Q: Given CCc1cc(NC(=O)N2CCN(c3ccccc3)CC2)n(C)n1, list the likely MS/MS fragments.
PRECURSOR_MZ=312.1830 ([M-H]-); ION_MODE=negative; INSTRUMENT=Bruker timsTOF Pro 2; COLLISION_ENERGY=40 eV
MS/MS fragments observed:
92.0506 : 23 / 106.0668 : 100 / 109.0657 : 6 / 120.0194 : 3 / 121.0295 : 3 /
124.0883 : 23 / 135.0420 : 5 / 150.0659 : 8 / 150.1019 : 3 / 159.0919 : 8 /
161.1084 : 26
